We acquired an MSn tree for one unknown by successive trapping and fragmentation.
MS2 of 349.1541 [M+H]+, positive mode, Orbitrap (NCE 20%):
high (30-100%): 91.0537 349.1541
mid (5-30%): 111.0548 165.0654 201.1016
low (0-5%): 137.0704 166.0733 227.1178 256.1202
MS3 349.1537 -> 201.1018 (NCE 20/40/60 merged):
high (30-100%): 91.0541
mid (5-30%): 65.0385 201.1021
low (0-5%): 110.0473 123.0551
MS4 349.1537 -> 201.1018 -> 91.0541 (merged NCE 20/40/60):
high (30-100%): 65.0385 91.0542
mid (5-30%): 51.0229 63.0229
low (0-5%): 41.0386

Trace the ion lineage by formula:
C21H21N2O3+ -(C9H8O2)-> C12H13N2O+ -(C5H6N2O)-> C7H7+
1. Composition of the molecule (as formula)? C21H20N2O3
2. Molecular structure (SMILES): CC(Oc1ccccc1)C(=O)Nc1ncccc1OCc1ccccc1
